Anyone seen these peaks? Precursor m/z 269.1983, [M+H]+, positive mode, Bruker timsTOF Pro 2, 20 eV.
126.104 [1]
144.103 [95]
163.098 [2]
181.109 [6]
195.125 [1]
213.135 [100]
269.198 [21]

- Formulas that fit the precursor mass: C10H25FN4O3 (-0.2 ppm), C13H24N4O2 (+4.1 ppm), C8H25ClN8 (+7.3 ppm), C8H22F2N8 (-9.4 ppm)
- Empirical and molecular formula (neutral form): C13H24N4O2
- List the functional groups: alcohol, methoxy, tertiary amine, pyrrolidine
- Structure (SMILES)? COC1CC(CO)N(Cc2ncnn2C(C)(C)C)C1
